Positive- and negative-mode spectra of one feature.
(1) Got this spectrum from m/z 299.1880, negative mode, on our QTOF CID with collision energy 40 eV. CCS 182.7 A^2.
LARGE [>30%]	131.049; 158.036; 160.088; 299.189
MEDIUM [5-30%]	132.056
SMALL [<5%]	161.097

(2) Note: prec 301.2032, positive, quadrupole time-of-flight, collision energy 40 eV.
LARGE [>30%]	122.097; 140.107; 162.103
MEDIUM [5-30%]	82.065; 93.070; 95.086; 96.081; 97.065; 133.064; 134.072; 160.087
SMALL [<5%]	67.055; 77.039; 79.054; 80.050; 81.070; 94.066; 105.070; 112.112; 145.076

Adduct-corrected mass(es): 300.1953 from 299.1880 as [M-H]-, 300.1959 from 301.2032 as [M+H]+.
formula: C17H24N4O
fragments: from the [M+H]+ precursor, 162.103 C9H12N3+; 140.107 C8H14NO+; 134.072 C7H8N3+; 122.097 C8H12N+; 95.086 C7H11+
smiles: c1(NC(=O)CCC2CCNCC2)ccc2cnn(CC)c2c1
